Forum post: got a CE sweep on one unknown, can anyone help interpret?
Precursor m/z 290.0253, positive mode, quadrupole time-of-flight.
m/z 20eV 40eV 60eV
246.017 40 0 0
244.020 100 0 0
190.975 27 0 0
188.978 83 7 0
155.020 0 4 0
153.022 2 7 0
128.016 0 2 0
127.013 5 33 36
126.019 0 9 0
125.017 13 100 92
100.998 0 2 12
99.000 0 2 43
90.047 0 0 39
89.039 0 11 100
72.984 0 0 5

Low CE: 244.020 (C10H11ClNO2S+) most intense. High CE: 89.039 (C7H5+) most intense.
Name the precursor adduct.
[M+H]+
Which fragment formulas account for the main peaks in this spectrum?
244.020 C10H11ClNO2S+, 188.978 C7H6ClO2S+, 125.017 C7H6Cl+, 90.047 C7H6+, 89.039 C7H5+
Formula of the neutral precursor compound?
C11H12ClNO4S
Output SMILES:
Cc1cc(S(=O)(=O)N2CCC2C(=O)O)ccc1Cl
Compound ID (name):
1-(4-chloro-3-methylbenzenesulfonyl)azetidine-2-carboxylic acid
